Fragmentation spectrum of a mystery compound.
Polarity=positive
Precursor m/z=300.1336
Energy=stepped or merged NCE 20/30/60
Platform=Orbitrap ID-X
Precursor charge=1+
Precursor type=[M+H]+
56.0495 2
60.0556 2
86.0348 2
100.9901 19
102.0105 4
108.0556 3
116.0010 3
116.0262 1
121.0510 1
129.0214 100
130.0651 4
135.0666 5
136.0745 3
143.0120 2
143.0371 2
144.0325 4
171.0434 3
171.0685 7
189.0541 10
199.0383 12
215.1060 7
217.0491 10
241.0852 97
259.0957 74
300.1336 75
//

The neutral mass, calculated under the [M+H]+ assumption, is 300.1336 - 1.0073 = 299.1263 Da.
formula_candidates=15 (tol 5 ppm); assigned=C11H18ClN7O; error=+0.6 ppm; rdbe=6
Proposed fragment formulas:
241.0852 C10H14ClN4O+, loss of CH5N3
215.1060 C9H16ClN4+, loss of C2H3N3O
199.0383 C7H8ClN4O+, loss of C4H11N3
136.0745 C6H8N4+, loss of C5H11ClN3O
135.0666 C6H7N4+, loss of C5H12ClN3O
Matched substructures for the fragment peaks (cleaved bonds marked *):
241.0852 *C(=O)c1nc(Cl)c(N(CC)C(C)C)nc1N
215.1060 *c1nc(Cl)c(N(CC)C(C)C)nc1N
199.0383 *C(=O)c1nc(Cl)c(N(*)CC)nc1N
So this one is EIPA, C11H18ClN7O, with SMILES CCN(c1nc(N)c(C(=O)N=C(N)N)nc1Cl)C(C)C.
Molecule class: Diazines / Pyrazines
